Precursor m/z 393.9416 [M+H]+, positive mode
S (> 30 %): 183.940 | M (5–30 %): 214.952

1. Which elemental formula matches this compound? C15H9BrClN3OS
2. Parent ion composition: C15H10BrClN3OS+
3. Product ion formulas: 183.940 C6H3BrNO+
4. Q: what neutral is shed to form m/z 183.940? C9H7ClN2S
5. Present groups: amide; benzene ring; pyridine; thiazole; aryl chloride; aryl bromide
6. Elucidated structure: O=C(Nc1nc(-c2ccc(Cl)cc2)cs1)c1cncc(Br)c1
7. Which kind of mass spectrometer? Orbitrap ID-X
8. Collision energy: NCE 45%
